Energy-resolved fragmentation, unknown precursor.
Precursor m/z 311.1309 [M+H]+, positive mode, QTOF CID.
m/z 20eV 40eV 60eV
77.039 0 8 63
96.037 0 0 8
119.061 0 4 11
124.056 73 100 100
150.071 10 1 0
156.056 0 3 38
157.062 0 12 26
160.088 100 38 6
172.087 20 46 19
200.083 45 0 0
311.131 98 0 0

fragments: 200.083 C11H10N3O+; 172.087 C10H10N3+; 150.071 C9H9FN+; 124.056 C7H7FN+; 119.061 C7H7N2+; 77.039 C6H5+
formula: C17H15FN4O
smiles: CN(c1ccc(C#N)cn1)C1CCN(c2ccccc2F)C1=O
